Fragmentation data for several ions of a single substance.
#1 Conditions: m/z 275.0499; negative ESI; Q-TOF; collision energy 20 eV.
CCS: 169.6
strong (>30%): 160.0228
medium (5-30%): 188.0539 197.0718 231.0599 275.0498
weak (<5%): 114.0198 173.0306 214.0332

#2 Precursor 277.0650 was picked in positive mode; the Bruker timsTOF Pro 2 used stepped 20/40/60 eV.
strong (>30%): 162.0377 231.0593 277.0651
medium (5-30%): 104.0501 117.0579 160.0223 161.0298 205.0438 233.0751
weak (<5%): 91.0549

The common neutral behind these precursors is 276.0572 from 275.0499 as [M-H]-; 276.0577 from 277.0650 as [M+H]+.
Formula: C13H12N2O3S
Fragments: from the [M+H]+ precursor, 233.0751 C12H13N2OS+; 231.0593 C12H11N2OS+; 162.0377 C9H8NS+; 161.0298 C9H7NS+; 160.0223 C9H6NS+
Name: (2R)-2-{[5-(pyridin-3-yl)thiophen-2-yl]formamido}propanoic acid
Smiles: CC(NC(=O)c1ccc(-c2cccnc2)s1)C(=O)O
